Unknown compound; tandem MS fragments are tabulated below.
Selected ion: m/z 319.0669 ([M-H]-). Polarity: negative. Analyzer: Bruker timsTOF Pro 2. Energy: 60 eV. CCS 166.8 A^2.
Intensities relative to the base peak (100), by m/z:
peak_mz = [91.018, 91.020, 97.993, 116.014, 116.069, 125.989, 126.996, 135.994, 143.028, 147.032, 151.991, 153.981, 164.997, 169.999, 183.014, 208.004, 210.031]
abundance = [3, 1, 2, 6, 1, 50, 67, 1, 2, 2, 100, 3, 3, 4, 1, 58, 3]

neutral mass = 320.0739
precursor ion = C13H14ClF2N2O3-
fragments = 153.981 C7H3ClO2-, 151.991 C7H3ClNO-, 126.996 C6H4ClO-, 116.014 C7H2NO-, 91.018 C6H3O-
formula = C13H15ClF2N2O3
rdbe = 6
groups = amide, benzene ring, aryl chloride
smiles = CC(C)C(NC(=O)c1cc(Cl)ccc1OC(F)F)C(N)=O
name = 2-{[5-chloro-2-(difluoromethoxy)phenyl]formamido}-3-methylbutanamide
